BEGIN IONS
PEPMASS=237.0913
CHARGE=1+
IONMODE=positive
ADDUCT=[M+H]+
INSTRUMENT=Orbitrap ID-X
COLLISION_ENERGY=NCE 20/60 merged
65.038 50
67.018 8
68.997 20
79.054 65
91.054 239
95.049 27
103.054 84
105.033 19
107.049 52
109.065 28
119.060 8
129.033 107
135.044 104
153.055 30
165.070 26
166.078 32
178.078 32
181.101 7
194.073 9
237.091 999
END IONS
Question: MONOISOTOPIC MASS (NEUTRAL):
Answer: 236.0837
Question: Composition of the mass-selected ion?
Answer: C16H13O2+
Question: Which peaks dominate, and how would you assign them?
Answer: 129.033 C9H5O+, 103.054 C8H7+, 79.054 C6H7+
Question: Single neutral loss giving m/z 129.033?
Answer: C7H8O
Question: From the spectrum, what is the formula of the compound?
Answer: C16H12O2
Question: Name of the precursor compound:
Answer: 6-Methylflavone
Question: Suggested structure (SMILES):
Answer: Cc1ccc2oc(-c3ccccc3)cc(=O)c2c1
